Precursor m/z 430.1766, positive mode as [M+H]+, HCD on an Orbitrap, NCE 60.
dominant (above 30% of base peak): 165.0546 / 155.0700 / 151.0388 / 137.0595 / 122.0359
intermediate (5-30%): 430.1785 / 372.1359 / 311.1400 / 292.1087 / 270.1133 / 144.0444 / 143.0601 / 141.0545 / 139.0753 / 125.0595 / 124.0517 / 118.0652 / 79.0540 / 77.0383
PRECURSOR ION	C25H24N3O4+
FORMULA	C25H23N3O4
GROUPS	amide, methoxy, benzene ring, pyrimidine
SMILES	O(C)c1cc(OC)cc(C(=O)Nc2ccc(-n3c(C)nc4ccccc4c3=O)cc2C)c1
